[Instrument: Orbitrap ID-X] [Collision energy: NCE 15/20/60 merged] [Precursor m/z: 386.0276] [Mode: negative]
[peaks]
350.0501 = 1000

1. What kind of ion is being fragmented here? [M+Cl]-
2. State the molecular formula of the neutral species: C15H18BrN3O2
3. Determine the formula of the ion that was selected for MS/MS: C15H18BrClN3O2-
4. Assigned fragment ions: 350.0501 C15H17BrN3O2-
5. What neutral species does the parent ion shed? ClH (hydrogen chloride) to 350.0501
6. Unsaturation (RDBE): 8
7. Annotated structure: N(CC(O)c1cccc(Br)c1)C(=O)c1cc(CCC)[nH]n1
